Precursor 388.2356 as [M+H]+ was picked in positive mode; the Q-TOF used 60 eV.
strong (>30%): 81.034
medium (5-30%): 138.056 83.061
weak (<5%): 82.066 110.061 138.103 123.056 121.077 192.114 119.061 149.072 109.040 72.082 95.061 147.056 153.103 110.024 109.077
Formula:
C20H29N5O3
Structure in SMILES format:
CCN1C(=O)CC(C(=O)N(CCN(C)C)Cc2ccco2)C1c1nccn1C
